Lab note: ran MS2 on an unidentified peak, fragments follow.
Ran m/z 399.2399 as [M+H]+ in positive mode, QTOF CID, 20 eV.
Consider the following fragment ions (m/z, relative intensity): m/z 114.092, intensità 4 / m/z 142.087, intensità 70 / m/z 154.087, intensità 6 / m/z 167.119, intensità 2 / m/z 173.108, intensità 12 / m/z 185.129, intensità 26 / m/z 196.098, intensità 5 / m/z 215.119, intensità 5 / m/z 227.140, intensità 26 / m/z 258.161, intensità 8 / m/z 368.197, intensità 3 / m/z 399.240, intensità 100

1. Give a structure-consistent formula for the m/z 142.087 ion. C7H12NO2+
2. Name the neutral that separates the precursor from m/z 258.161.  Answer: C7H11NO2
3. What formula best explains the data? C22H30N4O3
4. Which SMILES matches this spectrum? CNC(=O)CCCCC(=O)N1CCOCC1c1c(C)nn(-c2ccccc2)c1C
